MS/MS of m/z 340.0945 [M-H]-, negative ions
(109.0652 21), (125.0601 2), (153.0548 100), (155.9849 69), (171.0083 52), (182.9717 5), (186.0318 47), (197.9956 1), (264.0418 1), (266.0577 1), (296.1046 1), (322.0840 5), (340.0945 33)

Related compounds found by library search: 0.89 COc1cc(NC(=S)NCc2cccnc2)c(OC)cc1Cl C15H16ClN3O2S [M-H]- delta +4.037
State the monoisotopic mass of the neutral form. 341.1030
Formula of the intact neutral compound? C16H20ClNO5
Fragment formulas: 322.0840 C16H17ClNO4-; 186.0318 C8H9ClNO2-; 153.0548 C8H9O3-; 109.0652 C7H9O-
Which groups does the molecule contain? carboxylic acid, amide, methoxy, benzene ring, aryl chloride
SMILES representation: COc1cc(NC(=O)C2CCCCC2C(=O)O)c(OC)cc1Cl
Which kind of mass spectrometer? Orbitrap ID-X
Which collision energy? merged NCE 20/30/60
